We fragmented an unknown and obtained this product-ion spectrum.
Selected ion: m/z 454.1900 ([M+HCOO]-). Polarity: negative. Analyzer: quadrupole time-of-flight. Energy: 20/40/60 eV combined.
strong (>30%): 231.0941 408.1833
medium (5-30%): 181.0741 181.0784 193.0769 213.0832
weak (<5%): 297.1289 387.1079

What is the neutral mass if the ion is [M+HCOO]-? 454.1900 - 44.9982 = 409.1918 Da.
A 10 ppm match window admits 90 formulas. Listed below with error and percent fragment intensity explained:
C23H28N3O2P -0.3 ppm, 99%
C22H24FN5O2 +1.0 ppm, 99%
C19H25F2N5O3 -1.8 ppm, 99%
Spectrum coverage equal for C22H24FN5O2 and C23H28N3O2P. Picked C22H24FN5O2, +1.0 ppm, RDBE 13.
Taking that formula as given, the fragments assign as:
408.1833 C22H23FN5O2-, loss of formic acid from the adduct (CH2O2)
231.0941 C13H12FN2O-, loss of C10H13N3O3
213.0832 C13H10FN2-, loss of C10H15N3O4
193.0769 C13H9N2-, loss of C10H16FN3O4
Candidate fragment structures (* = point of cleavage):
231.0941 *C1CCOC1c1cnn(-c2ccccc2F)c1
Taken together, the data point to (2S,3S)-N-{[6-(dimethylamino)pyridin-3-yl]methyl}-2-[1-(2-fluorophenyl)-1H-pyrazol-4-yl]oxolane-3-carboxamide (C22H24FN5O2; CN(C)c1ccc(CNC(=O)C2CCOC2c2cnn(-c3ccccc3F)c2)cn1).
